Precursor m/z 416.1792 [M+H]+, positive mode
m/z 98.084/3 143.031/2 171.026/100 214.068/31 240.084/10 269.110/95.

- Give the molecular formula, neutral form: C22H23F2N3O3
- What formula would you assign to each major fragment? 269.110 C13H15F2N2O2+; 240.084 C12H12F2NO2+; 214.068 C10H10F2NO2+; 171.026 C8H5F2O2+
- RDBE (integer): 12
- Putative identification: 2-{4-[3-(difluoromethoxy)benzoyl]piperazin-1-yl}-1-(2,3-dihydro-1H-indol-1-yl)ethan-1-one
- Which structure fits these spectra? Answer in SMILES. O=C(c1cccc(OC(F)F)c1)N1CCN(CC(=O)N2CCc3ccccc32)CC1
- Which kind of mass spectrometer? Bruker timsTOF Pro 2
- Which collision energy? 40 eV
- Collision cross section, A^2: 207.3
